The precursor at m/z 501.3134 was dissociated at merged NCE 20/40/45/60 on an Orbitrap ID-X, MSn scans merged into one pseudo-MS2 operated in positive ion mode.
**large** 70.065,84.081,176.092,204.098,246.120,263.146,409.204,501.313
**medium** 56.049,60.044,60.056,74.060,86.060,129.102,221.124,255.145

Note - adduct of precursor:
[M+H]+
MONOISOTOPIC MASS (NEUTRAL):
500.3071
What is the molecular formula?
C21H40N8O6
Peak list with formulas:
129.102 C6H13N2O+; 86.060 C4H8NO+; 84.081 C5H10N+; 70.065 C4H8N+; 56.049 C3H6N+
Which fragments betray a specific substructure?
70.065 = pyrrolinium (proline/pyrrolidine immonium)
Class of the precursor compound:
Organic Polymers > Polypeptides
Groups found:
carboxylic acid; amide; alcohol; primary amine; guanidine; pyrrolidine
Annotation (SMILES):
N1(C(=O)C(CCCCN)NC(=O)C(N)C(C)O)CCCC1C(=O)NC(CCCN=C(N)N)C(=O)O
Best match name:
Tuftsin
